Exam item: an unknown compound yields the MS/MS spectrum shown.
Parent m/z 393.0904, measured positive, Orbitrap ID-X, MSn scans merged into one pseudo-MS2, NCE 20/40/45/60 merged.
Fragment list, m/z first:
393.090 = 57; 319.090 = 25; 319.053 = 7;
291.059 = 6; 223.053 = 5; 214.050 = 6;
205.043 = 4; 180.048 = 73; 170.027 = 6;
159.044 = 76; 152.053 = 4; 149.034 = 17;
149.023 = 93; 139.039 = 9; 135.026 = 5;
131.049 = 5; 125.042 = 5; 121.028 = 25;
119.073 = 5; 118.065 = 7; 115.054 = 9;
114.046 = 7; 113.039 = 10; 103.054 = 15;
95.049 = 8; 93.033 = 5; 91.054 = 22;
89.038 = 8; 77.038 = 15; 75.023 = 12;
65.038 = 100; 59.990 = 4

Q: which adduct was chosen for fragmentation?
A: [M+H]+
Q: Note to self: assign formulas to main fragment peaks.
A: 319.090 C19H15N2OS+; 159.044 C10H7O2+; 121.028 C7H5O2+
Q: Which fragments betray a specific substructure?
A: 77.038 = phenyl
Q: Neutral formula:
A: C21H16N2O4S
Q: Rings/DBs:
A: 15
Q: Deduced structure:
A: s1c2c(c3c(=O)[nH]c(-c4ccc(-c5cccc(C(=O)O)c5)o4)nc13)CCCC2
